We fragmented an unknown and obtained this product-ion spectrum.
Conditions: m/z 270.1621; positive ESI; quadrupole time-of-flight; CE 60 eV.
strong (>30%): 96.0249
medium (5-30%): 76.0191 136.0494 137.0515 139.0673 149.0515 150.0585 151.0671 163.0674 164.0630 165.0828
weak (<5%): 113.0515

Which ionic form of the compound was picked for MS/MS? [M+H]+. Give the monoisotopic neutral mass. 269.1540. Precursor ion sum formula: C13H21FN3O2+. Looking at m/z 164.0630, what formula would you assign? C8H7FN3+. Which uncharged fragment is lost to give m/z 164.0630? C5H14O2. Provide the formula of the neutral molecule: C13H20FN3O2. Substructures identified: methoxy; tertiary amine; aniline nitrogen; pyridine; piperazine; aryl fluoride. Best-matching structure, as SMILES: COC(CN1CCN(c2ccc(F)cn2)CC1)OC.
